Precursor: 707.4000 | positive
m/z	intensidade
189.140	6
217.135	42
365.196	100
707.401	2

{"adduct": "[2M+Na]+", "formula": "C19H26N4O2", "fragments": "365.196 C19H26N4NaO2+; 217.135 C13H17N2O+; 189.140 C12H17N2+", "smiles": "CN(Cc1noc(C(C)(C)C)n1)C1CCN(Cc2ccccc2)C1=O", "instrument": "Bruker timsTOF Pro 2", "collision_energy": "stepped 20/40/60 eV", "ccs": "264.6"}
